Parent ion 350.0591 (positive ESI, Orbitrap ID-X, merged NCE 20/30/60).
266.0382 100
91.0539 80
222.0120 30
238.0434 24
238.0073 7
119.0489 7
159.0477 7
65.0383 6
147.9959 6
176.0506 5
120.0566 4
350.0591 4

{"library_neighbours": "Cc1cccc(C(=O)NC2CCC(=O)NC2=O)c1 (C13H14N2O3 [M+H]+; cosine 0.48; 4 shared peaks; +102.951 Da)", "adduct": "[M+H]+", "candidate_formulas": "C17H13ClFNO4 (+0.3 ppm), C19H12NO4P (+4.1 ppm), C12H22Cl2FNOS2 (+4.1 ppm), C18H14ClF2NS (+4.2 ppm); 52 CHNOPSFCl formulas within 5 ppm", "formula": "C17H13ClFNO4", "fragments": "266.0382 C13H10ClFNO2+, 222.0120 C11H6ClFNO+, 91.0539 C7H7+", "class": "Benzene and substituted derivatives / 2-phenoxypropionic acid esters", "smiles": "C#CCOC(=O)C(C)Oc1ccc(Oc2ncc(Cl)cc2F)cc1", "name": "Clodinafop-Propargyl"}
